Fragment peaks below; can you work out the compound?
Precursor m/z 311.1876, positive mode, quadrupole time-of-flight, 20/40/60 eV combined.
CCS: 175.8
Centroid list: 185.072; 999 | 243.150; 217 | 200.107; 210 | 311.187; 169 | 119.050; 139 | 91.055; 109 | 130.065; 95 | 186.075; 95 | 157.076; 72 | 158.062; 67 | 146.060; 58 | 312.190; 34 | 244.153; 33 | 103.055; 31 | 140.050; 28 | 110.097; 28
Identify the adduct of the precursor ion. [M+H]+
Anyone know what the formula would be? C18H22N4O
Name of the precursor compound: 2-methyl-6-{2-[(1H-pyrazol-1-yl)methyl]benzoyl}-2,6-diazaspiro[3.4]octane
Structure, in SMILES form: C1CN(C(=O)c2ccccc2Cn2cccn2)CC12CN(C)C2
